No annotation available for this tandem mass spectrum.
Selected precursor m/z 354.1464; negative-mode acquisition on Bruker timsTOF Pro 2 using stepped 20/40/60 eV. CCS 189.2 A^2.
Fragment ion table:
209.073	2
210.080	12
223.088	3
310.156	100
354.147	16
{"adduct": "[M-H]-", "neutral_mass": "355.1532", "precursor_ion": "C19H20N3O4-", "neutral_losses": "CO2 (carbon dioxide) to 310.156", "formula": "C19H21N3O4", "groups": "carboxylic acid; amide; tertiary amine; benzene ring; pyridine; morpholine", "smiles": "C(=O)(NC(CN1CCOCC1)c1ccccc1)c1ccc(C(=O)O)nc1"}
